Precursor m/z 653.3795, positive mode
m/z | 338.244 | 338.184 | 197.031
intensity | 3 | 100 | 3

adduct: [2M+Na]+
formula: C18H25N3O2
precursor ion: C36H50N6NaO4+
smiles: CC(CC1CCCCC1)NC(=O)c1cccc2[nH]c(CO)nc12
instrument: Bruker timsTOF Pro 2
collision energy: 40 eV
ccs: 255.8
